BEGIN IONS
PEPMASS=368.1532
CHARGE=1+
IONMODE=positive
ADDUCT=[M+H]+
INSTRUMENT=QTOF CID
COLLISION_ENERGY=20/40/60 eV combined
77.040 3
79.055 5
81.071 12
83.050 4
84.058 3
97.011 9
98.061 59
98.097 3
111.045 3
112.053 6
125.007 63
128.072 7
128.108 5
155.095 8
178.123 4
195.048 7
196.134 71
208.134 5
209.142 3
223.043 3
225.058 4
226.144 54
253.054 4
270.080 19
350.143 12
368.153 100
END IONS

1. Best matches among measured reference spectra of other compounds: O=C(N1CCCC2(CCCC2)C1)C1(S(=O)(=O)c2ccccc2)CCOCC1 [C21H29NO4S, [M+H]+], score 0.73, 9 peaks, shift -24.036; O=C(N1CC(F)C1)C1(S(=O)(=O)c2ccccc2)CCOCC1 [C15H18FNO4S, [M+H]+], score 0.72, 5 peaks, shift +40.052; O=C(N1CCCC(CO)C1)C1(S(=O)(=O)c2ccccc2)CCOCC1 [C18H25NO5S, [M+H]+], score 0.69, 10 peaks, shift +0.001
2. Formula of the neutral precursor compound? C18H25NO5S
3. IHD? 7
4. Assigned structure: CC1(C)C(O)CC1NC(=O)C1(S(=O)(=O)c2ccccc2)CCOCC1
5. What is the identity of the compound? 4-(benzenesulfonyl)-N-(3-hydroxy-2,2-dimethylcyclobutyl)oxane-4-carboxamide
